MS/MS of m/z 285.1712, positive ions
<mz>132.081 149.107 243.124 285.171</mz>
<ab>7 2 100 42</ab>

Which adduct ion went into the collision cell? [M+H]+
Which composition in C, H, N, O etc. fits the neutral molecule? C16H20N4O
What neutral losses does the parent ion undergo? C3H6 (propene) to 243.124
Which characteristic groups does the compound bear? amide; pyridine; pyrrolidine; pyrazole
Candidate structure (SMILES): CC(C)n1nccc1C(=O)N1CCCC1c1cccnc1
Instrument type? Orbitrap ID-X
Collision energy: 20% (normalized)
